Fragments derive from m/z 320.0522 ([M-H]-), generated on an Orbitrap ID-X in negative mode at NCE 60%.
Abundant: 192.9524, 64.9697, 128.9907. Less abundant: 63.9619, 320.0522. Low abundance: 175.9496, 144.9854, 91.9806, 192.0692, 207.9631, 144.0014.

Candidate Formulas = C15H16NO3PS (+1.9 ppm), C13H17ClFNO3S (-2.2 ppm), C14H15N3O2S2 (-3.4 ppm); 35 CHNOPSFCl formulas within 5 ppm
Formula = C13H17ClFNO3S
Fragments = 128.9907 C6H3ClF-; 64.9697 HO2S-; 63.9619 O2S-
Name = 3-CHLORO-4-FLUORO-N-[(4-METHYLOXAN-4-YL)METHYL]BENZENE-1-SULFONAMIDE
Smiles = CC1(CNS(=O)(=O)c2ccc(F)c(Cl)c2)CCOCC1
